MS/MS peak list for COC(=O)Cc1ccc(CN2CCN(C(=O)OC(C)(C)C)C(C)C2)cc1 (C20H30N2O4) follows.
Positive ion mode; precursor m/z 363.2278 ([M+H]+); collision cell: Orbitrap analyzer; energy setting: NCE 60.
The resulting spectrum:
over 30%: [57.0697, 91.0540, 121.0647, 131.0491, 163.0755]
5 to 30%: [99.0915, 104.0619, 117.0698, 119.0855]
up to 5%: [56.0493, 79.0540, 93.0697, 101.1072, 103.0540]
